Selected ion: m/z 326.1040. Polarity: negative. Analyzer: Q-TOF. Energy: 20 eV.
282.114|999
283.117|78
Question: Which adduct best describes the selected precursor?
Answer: [M-H]-
Question: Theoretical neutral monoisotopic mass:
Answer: 327.1107
Question: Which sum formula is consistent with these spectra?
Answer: C18H17NO5
Question: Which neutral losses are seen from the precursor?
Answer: CO2 (carbon dioxide) to 282.114
Question: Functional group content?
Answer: carboxylic acid, tertiary amine, benzene ring, morpholine, furan
Question: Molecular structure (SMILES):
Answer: O=C(O)c1cc2cc(CN3CCOC(c4ccco4)C3)ccc2o1
